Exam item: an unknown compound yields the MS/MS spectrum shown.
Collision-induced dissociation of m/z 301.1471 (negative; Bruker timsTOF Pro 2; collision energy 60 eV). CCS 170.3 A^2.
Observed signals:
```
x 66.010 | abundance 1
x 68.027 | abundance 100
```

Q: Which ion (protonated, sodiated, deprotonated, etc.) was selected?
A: [M-H]-
Q: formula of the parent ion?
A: C16H18FN4O-
Q: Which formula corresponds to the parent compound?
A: C16H19FN4O
Q: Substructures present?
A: amide; benzene ring; aryl fluoride
Q: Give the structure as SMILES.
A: CC1CCc2c(F)cccc2C1NC(=O)CCn1cncn1
